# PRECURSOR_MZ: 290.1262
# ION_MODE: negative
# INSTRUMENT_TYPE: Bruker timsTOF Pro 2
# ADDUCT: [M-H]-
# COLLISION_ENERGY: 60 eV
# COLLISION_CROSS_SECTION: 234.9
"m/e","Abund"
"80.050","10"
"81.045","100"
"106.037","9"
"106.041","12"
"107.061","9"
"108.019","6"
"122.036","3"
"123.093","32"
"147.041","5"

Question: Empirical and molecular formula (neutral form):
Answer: C13H17N5O3
Question: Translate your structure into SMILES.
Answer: Cc1c(C(=O)Nc2ccn(CC(=O)O)n2)cnn1C(C)C
